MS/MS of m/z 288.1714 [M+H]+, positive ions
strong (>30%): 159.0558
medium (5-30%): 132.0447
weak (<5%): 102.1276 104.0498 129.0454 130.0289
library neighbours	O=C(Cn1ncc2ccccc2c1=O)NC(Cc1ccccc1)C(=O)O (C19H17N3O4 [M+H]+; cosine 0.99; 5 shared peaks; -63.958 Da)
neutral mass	287.1634
formula	C16H21N3O2
fragments	159.0558 C9H7N2O+
rdbe	8
smiles	CC(C)N(C(=O)Cn1ncc2ccccc2c1=O)C(C)C
instrument	Bruker timsTOF Pro 2
collision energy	40 eV
ccs	165.3
